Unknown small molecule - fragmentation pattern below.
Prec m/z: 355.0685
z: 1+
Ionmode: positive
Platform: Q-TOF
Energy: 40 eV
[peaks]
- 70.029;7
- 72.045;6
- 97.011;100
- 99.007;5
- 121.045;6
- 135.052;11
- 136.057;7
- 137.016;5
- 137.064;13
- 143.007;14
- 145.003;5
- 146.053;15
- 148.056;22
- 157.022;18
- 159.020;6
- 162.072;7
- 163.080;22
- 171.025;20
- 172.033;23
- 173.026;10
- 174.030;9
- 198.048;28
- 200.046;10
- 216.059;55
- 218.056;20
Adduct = [M+H]+
Formula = C16H16ClFN2O2S
Name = 2-(3-chloro-4-fluorophenyl)-N-[(thiophen-3-yl)methyl]morpholine-4-carboxamide
Smiles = O=C(NCc1ccsc1)N1CCOC(c2ccc(F)c(Cl)c2)C1
